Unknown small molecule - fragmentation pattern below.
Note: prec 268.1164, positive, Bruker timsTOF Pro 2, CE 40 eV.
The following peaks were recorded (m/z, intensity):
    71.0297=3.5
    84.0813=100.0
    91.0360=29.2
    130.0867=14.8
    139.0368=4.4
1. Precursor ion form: [M+H]+
2. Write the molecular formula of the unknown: C11H16F3NO3
3. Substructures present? carboxylic acid, amide, piperidine, trifluoromethyl
4. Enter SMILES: CC(CC(=O)N1CCCCC1C(=O)O)C(F)(F)F
